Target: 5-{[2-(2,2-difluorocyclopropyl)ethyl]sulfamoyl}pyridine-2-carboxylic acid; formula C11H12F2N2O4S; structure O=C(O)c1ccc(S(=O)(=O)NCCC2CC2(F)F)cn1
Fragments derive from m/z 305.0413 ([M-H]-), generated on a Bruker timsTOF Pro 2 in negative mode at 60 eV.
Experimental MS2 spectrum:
[142.001, 4], [141.996, 27], [94.030, 6] C5H4NO-, [78.035, 100] C5H4N-
Collision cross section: 161.8
